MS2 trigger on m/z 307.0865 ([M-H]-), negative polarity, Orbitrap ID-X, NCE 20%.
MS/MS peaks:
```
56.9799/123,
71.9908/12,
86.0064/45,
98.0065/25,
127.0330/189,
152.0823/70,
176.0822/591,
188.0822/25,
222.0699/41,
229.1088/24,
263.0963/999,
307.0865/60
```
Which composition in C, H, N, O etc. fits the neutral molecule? C13H16N4O3S
Annotated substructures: carboxylic acid, amide, pyrazole, thiazole
Structure, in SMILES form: Cc1nn(C)c(C)c1C(=O)NCCc1nc(C(=O)O)cs1
